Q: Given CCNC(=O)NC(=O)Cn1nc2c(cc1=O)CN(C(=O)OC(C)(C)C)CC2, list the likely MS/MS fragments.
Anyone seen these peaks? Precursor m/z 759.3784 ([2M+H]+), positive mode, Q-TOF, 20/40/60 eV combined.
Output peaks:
380.1934 (64, C17H26N5O5+), 324.1297 (82, C13H18N5O5+), 279.0727 (24, C11H11N4O5+), 253.0935 (26, C10H13N4O4+), 236.0666 (100, C10H10N3O4+), 208.0723 (23, C9H10N3O3+), 180.0774 (3, C8H10N3O2+), 129.0673 (3, C5H9N2O2+)
